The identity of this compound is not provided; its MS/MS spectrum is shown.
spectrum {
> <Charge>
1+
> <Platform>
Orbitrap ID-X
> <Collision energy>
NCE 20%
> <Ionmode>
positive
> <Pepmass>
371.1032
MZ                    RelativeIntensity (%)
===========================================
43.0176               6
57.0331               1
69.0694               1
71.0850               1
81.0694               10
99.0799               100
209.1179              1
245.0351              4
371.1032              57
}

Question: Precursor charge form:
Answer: [M+H]+
Question: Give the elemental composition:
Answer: C17H17F3N2O2S
Question: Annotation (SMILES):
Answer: CC1(C(=O)Nc2nc(-c3cccc(C(F)(F)F)c3)cs2)CCOCC1
